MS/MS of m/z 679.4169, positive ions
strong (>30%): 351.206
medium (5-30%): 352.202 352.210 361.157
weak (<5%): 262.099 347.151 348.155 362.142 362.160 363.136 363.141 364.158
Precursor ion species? [2M+Na]+. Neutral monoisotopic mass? 328.2151. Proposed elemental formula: C20H28N2O2. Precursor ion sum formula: C40H56N4NaO4+. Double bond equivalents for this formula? 8. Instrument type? Bruker timsTOF Pro 2. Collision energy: stepped 20/40/60 eV. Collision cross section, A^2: 262.1.
